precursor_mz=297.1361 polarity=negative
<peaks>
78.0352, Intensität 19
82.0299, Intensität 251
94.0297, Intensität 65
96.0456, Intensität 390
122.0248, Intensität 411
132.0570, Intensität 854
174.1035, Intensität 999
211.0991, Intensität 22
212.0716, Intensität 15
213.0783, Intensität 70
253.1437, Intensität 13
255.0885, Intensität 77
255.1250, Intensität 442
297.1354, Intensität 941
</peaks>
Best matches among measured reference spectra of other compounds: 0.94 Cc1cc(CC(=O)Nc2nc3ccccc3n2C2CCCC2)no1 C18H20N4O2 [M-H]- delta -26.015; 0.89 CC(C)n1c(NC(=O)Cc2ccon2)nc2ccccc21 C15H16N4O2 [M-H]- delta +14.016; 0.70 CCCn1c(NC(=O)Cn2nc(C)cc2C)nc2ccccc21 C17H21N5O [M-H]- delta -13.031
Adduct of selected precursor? [M-H]-
Possible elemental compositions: C16H18N4O2 (+1.3 ppm), C16H26OS2 (+2.9 ppm), C8H22N6O4S (+3.5 ppm), C9H23N4O5P (+9.3 ppm); 28 CHNOPSFCl formulas within 10 ppm
Which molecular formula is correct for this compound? C16H18N4O2
Any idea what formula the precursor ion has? C16H17N4O2-
Anyone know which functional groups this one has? amide; benzene ring; imidazole
Inferred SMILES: Cc1cc(CC(=O)Nc2nc3ccccc3n2C(C)C)no1
MS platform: Bruker timsTOF Pro 2
Which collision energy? 20 eV
Collision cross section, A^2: 175.8
